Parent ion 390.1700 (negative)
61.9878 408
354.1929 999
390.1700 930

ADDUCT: [M+Cl]-
NEUTRAL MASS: 355.2008
CANDIDATE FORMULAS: C15H30FNO7 (-0.1 ppm), C19H25N5O2 (-0.6 ppm), C10H27FN9O2P (-0.9 ppm), C14H28F3N5S (-3.2 ppm); 15 CHNOPSFCl formulas within 5 ppm
FORMULA: C19H25N5O2
FRAGMENTS: 354.1929 C19H24N5O2-
SMILES: Cc1nc(C2CC2)nc(C)c1C(=O)NC1CC(Cn2cccn2)CC1O
INSTRUMENT: Orbitrap ID-X
COLLISION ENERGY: 15% (normalized)
